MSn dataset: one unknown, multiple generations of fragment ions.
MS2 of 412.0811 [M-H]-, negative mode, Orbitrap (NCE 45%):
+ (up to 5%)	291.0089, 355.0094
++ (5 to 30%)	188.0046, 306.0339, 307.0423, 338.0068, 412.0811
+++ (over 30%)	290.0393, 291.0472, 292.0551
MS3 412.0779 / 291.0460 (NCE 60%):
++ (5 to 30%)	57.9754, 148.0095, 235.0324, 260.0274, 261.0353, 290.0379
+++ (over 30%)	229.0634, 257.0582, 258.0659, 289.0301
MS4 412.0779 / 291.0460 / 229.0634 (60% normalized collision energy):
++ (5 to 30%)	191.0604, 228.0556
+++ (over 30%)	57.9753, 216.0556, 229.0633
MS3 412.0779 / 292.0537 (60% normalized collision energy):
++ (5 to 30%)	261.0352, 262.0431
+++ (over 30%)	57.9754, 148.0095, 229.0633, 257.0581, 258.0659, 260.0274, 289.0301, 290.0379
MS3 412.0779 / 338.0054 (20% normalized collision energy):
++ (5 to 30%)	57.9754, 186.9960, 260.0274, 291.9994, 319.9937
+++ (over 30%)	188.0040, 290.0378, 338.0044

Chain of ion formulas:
C20H18N3O3S2-, minus C4H9O2S gives C16H9N3OS-, minus CH2OS gives C15H7N3-
C20H18N3O3S2-, minus C4H8O2S gives C16H10N3OS-
C20H18N3O3S2-, minus C4H10O gives C16H8N3O2S2-
1. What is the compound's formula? C20H19N3O3S2
2. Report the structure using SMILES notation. CC(C)(C)S(=O)(=O)c1cc2c(Nc3ccc4scnc4c3)ccnc2cc1O
